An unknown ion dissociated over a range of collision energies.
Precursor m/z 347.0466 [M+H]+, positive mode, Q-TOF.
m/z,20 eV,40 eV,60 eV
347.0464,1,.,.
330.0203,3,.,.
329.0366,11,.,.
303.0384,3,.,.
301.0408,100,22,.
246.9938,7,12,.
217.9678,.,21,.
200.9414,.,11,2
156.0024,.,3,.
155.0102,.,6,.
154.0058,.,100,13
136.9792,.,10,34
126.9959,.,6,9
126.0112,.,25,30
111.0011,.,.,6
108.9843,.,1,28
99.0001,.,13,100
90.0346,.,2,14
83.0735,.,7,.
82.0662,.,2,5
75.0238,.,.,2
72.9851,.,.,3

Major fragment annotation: 329.0366 C13H14ClN2O4S+, 301.0408 C12H14ClN2O3S+, 246.9938 C8H8ClN2O3S+, 217.9678 C7H5ClNO3S+, 200.9414 C7H2ClO3S+, 154.0058 C7H5ClNO+, 136.9792 C7H2ClO+, 126.0112 C6H5ClN+. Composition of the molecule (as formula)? C13H15ClN2O5S. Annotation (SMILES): NC(=O)c1cc(Cl)cc(S(=O)(=O)N2CCCC(C(=O)O)C2)c1. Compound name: 1-(3-carbamoyl-5-chlorobenzenesulfonyl)piperidine-3-carboxylic acid.
